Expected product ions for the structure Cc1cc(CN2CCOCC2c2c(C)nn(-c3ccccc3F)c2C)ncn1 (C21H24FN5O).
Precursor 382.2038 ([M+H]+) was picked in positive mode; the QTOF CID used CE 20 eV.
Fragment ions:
150.1033 <0.17>; 192.1139 <0.72> [C10H14N3O+]; 217.1143 <0.09> [C13H14FN2+]; 233.1087 <0.06> [C13H14FN2O+]; 274.1361 <0.02> [C15H17FN3O+]
275.1432 <0.21>; 382.2043 <1.00> [C21H25FN5O+]
